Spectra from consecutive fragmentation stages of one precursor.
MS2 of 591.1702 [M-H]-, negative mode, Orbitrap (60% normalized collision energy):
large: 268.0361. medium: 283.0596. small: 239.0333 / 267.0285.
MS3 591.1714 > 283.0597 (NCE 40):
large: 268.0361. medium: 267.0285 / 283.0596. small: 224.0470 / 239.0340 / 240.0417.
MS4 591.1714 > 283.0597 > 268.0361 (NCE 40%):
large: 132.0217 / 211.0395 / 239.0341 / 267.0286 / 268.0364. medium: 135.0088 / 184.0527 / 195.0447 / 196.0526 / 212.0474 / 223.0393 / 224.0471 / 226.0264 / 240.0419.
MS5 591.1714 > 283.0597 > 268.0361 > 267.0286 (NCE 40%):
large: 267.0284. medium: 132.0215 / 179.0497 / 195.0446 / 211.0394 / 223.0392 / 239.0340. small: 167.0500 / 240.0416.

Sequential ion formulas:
C28H31O14- -(C12H20O9)-> C16H11O5- -(CH3)-> C15H8O5- -(H)-> C15H7O5-
FORMULA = C28H32O14
CLASS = Phenylpropanoids and polyketides > Isoflavonoids > Isoflavonoid O-glycosides
SMILES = O(c1cc(O)c2c(=O)c(-c3ccc(OC)cc3)coc2c1)C1OC(COC2OC(C)C(O)C(O)C2O)C(O)C(O)C1O
